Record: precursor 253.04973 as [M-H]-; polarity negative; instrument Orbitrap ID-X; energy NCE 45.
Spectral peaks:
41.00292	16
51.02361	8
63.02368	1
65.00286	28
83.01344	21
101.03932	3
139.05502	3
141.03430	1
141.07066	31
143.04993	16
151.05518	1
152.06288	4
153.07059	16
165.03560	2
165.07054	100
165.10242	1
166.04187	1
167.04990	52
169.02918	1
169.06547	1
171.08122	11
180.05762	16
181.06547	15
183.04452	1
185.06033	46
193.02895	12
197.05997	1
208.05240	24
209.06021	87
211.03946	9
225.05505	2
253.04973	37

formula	C15H10O4
name	Serratin
smiles	O=c1cc(-c2ccccc2)c2c(O)cc(O)cc2o1
